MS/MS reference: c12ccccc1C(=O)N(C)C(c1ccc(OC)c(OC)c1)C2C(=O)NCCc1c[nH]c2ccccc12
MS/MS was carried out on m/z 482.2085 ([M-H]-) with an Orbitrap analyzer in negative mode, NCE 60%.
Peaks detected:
++ (5–30 %): [122.036 / 123.008 / 123.044 [C7H7O2-] / 160.039 [C9H6NO2-] / 209.059 / 224.083 / 236.046 / 238.085]
+++ (> 30 %): [41.998 [CNO-] / 158.060 [C10H8NO-] / 251.069 [C16H11O3-] / 266.080 [C16H12NO3-]]
